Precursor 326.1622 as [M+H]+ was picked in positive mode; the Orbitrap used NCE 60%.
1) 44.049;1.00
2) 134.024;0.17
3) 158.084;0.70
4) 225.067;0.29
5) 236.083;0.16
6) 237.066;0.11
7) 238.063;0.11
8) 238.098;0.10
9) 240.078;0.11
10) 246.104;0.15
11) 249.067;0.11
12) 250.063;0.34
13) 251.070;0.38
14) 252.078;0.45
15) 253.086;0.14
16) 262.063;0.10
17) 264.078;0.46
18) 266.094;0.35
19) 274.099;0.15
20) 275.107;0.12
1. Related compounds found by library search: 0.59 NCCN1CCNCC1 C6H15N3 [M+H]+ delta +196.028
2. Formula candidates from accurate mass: C14H20FN5O3 (-0.3 ppm), C12H22F3N5S (+0.4 ppm), C16H24ClN3O2 (-2.4 ppm), C17H19N5O2 (+3.2 ppm); 14 CHNOPSFCl formulas within 5 ppm
3. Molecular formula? C17H19N5O2
4. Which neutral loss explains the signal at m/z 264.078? C2H10N2
5. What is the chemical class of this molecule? Isoquinolines and derivatives / Isoquinoline quinones
6. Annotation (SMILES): NCCNc1ccc(NCCN)c2c1C(=O)c1ccncc1C2=O
7. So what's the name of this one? Pixantrone
